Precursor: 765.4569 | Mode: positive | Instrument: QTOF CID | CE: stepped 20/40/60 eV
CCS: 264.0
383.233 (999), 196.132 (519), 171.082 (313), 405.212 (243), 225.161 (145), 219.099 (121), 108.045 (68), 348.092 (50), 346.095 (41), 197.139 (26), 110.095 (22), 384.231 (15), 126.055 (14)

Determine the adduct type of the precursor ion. [2M+H]+. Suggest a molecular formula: C23H30N2O3. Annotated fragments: 383.233 C23H31N2O3+, 225.161 C12H21N2O2+, 196.132 C11H18NO2+, 171.082 C12H11O+, 108.045 C6H6NO+. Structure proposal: COc1ccc2ccccc2c1CNC(=O)N1CCC(C2CCCCO2)CC1. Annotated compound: N-[(2-methoxynaphthalen-1-yl)methyl]-4-(oxan-2-yl)piperidine-1-carboxamide.
